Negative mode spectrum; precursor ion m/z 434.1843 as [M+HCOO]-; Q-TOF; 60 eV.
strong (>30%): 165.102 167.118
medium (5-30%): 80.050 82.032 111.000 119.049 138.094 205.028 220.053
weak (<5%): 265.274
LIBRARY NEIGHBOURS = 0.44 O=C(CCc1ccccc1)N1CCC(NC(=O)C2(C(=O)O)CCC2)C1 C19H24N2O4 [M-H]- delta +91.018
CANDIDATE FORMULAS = C10H26F2N9O3P (-0.9 ppm), C21H28ClN3O2 (-2.3 ppm), C13H29ClFN5O5 (+5.1 ppm), C13H30F2N5O2PS (+9.0 ppm); 77 CHNOPSFCl formulas within 10 ppm
FORMULA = C21H28ClN3O2
FRAGMENTS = 220.053 C12H11ClNO-, 167.118 C9H15N2O-, 165.102 C9H13N2O-, 119.049 C8H7O-, 111.000 C6H4Cl-
SMILES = CC1CC1C(NC(=O)N1CCCCC1C1CNC(=O)C1)c1ccc(Cl)cc1
